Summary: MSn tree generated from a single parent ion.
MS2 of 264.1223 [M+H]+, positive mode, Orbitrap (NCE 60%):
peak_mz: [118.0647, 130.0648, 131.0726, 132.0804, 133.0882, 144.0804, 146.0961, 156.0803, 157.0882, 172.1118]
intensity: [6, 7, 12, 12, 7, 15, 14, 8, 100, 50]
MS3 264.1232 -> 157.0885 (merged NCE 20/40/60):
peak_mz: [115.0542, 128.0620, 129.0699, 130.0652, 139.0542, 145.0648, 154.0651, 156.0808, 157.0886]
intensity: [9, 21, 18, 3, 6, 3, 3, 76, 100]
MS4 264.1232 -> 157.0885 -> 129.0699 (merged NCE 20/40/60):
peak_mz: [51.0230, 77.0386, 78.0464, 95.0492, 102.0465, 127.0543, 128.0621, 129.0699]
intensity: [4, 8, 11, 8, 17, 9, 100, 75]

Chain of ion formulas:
C14H18NO4+ -(C3H7O4)-> C11H11N+ -(CH2N)-> C10H9+
{"formula": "C14H17NO4", "smiles": "CC(O)(CN1C(=O)C(C)(C)c2ccccc21)C(=O)O"}
